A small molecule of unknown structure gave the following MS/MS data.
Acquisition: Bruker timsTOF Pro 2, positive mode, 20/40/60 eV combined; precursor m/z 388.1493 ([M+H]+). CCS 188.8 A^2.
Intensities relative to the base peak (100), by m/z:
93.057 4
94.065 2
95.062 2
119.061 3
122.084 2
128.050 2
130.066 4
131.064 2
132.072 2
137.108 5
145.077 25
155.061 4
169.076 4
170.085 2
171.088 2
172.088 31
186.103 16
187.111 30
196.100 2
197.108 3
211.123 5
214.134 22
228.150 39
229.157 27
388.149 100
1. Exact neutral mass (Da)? 387.1417
2. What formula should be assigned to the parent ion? C20H23FN3O2S+
3. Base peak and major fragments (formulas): 228.150 C14H18N3+, 214.134 C13H16N3+, 211.123 C14H15N2+, 155.061 C10H7N2+, 137.108 C8H13N2+
4. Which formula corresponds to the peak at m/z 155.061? C10H7N2+
5. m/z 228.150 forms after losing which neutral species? C6H5FO2S
6. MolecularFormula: C20H22FN3O2S
7. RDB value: 11
8. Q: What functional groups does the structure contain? aniline nitrogen, sulfonamide, benzene ring, pyrazole, aryl fluoride
9. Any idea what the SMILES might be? Cc1c(C(C)(C)C)nn(-c2ccccc2)c1NS(=O)(=O)c1ccc(F)cc1
10. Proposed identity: N-(3-tert-butyl-4-methyl-1-phenyl-1H-pyrazol-5-yl)-4-fluorobenzene-1-sulfonamide
